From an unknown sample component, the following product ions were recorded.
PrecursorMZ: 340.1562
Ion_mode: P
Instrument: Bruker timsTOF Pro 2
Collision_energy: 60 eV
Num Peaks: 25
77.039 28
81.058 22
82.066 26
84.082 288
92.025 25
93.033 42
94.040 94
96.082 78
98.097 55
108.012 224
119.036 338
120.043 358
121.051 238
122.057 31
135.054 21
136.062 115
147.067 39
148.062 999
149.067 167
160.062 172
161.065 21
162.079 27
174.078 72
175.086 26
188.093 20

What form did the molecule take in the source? [M+H]+
So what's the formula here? C13H21N7O2S
Proposed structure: CN(C)S(=O)(=O)N1CCCCC1CNc1ncnc2nc[nH]c12
